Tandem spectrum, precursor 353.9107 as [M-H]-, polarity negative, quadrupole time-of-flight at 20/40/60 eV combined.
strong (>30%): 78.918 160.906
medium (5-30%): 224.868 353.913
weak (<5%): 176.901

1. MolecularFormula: C9H10BrNO5S2
2. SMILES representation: O=C(O)C1COCCN1S(=O)(=O)c1sccc1Br
3. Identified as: 4-[(3-bromothiophen-2-yl)sulfonyl]morpholine-3-carboxylic acid
